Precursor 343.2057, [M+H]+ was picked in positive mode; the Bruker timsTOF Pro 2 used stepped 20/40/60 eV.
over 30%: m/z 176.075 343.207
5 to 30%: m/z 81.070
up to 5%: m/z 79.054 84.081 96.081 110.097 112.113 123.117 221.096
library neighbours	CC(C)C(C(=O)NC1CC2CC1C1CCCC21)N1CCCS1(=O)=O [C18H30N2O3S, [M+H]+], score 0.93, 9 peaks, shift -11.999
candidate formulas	C10H30N8OS2 (+0.1 ppm), C17H28ClFN4 (-0.7 ppm), C17H30N2O3S (+2.1 ppm), C14H28F2N2O5 (+5.2 ppm), C17H30F4S (-5.9 ppm); 38 CHNOPSFCl formulas within 10 ppm
formula	C17H30N2O3S
precursor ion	C17H31N2O3S+
name	N-(1-{bicyclo[2.2.1]heptan-2-yl}ethyl)-2-(2,2-dimethyl-1,1-dioxo-1lambda6-thiomorpholin-4-yl)acetamide
smiles	CC(NC(=O)CN1CCS(=O)(=O)C(C)(C)C1)C1CC2CCC1C2
